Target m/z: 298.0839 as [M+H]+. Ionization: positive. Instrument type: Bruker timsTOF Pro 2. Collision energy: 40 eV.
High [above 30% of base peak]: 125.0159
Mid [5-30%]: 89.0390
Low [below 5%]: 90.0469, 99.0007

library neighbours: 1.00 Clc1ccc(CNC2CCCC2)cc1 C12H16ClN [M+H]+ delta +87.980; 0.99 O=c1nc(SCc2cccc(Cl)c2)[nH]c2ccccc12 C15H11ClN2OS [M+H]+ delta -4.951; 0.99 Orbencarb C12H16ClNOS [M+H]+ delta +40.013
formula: C14H16ClNO4
fragments: 125.0159 C7H6Cl+, 89.0390 C7H5+
diagnostic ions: 125.0159 = chlorobenzyl
smiles: O=C(O)C1CCCN1C(=O)COCc1ccccc1Cl
